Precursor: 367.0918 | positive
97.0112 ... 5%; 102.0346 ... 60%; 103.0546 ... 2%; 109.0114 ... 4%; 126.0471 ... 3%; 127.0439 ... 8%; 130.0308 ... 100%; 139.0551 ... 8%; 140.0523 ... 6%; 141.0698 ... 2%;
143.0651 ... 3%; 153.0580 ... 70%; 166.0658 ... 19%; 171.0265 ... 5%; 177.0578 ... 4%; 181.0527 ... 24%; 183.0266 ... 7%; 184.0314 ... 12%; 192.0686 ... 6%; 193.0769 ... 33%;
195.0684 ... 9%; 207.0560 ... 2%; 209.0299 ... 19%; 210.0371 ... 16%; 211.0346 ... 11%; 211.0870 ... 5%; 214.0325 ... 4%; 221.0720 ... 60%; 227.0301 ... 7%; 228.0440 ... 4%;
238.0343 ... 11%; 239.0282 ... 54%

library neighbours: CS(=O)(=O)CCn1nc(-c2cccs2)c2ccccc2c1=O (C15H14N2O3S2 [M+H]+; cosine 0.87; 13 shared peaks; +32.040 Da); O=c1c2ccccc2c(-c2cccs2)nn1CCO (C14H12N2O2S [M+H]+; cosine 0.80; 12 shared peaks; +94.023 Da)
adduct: [M+H]+
formula: C20H15FN2O2S
fragments: 139.0551 C8H8FO+
smiles: O=c1c2ccccc2c(-c2cccs2)nn1CCOc1ccccc1F
instrument: Bruker timsTOF Pro 2
collision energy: 60 eV
ccs: 182.0
